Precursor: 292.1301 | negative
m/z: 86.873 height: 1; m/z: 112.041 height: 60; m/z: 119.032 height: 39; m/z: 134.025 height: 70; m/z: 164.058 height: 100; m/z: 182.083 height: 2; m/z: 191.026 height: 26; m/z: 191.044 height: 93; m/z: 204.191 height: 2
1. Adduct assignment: [M-H]-
2. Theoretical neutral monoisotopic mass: 293.1376
3. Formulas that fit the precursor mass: C12H21F2N3OS (+0.1 ppm), C14H19N3O4 (-0.6 ppm), C15H20FN3S (+4.0 ppm), C17H18F3N (-6.0 ppm), C10H15N9O2 (+8.5 ppm); 21 CHNOPSFCl formulas within 10 ppm
4. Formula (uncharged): C14H19N3O4
5. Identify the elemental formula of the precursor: C14H18N3O4-
6. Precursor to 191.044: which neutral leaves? C5H11NO
7. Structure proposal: CCC(=O)NCC(=O)Nc1cc(C(=O)NC)ccc1OC
8. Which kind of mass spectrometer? Bruker timsTOF Pro 2
9. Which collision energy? 40 eV
10. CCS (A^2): 191.9
